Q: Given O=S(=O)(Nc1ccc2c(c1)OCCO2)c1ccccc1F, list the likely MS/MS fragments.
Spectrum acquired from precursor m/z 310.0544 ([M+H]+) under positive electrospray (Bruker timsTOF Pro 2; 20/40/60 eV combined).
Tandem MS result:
67.0398 5
79.0187 5
80.0146 15
95.0371 4 C5H5NO+
104.0483 5 C7H6N+
106.0298 16
150.0552 100 C8H8NO2+
151.0644 5
